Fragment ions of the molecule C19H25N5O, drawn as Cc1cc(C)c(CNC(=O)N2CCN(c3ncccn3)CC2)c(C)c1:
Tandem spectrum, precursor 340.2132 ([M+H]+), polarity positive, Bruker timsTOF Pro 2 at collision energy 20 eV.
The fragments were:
m/z 133.101[100] [C10H13+], 165.114[8] [C8H13N4+], 191.093[11] [C9H11N4O+], 206.104[2] [C9H12N5O+], 220.119[5] [C10H14N5O+]
Ion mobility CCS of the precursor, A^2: 269.2
